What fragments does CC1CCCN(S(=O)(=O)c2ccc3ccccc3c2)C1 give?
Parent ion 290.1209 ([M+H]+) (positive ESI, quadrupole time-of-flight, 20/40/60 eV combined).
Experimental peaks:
* [70.0654, 2] C4H8N+
* [77.0389, 4] C6H5+
* [84.0812, 17] C5H10N+
* [98.0972, 34] C6H12N+
* [126.0471, 3] C10H6+
* [127.0551, 100] C10H7+
* [191.0169, 19] C10H7O2S+
* [290.1214, 44] C16H20NO2S+
